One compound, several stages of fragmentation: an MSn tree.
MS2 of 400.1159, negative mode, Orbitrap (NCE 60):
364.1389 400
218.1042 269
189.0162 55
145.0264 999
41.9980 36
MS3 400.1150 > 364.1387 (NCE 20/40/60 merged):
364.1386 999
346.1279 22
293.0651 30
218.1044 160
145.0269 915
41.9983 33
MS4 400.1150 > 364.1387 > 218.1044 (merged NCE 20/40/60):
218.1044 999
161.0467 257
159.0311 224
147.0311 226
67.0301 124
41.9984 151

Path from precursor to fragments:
C17H18ClF3N5O- -(ClH)-> C17H17F3N5O- -(C7H5F3)-> C10H12N5O-
ADDUCT	[M+Cl]-
FORMULA	C17H18F3N5O
SMILES	CN1CCN(c2ncc(NC(=O)c3ccc(C(F)(F)F)cc3)cn2)CC1
